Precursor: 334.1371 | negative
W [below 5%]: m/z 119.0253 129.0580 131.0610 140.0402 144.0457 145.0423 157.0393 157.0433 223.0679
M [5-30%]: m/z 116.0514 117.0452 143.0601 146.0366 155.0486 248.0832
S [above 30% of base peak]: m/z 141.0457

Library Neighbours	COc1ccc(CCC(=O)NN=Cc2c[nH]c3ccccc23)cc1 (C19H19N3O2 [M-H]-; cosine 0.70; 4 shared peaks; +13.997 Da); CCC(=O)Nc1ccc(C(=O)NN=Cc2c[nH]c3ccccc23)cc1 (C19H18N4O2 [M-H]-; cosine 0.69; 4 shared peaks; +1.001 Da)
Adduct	[M-H]-
Formula	C17H19F2N3O2
Fragments	143.0601 C9H7N2-, 141.0457 C9H5N2-
Smiles	O=C(CCC1CCCO1)Nc1cnn(-c2ccccc2)c1C(F)F
Instrument	Bruker timsTOF Pro 2
Collision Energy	60 eV
Ccs	203.4
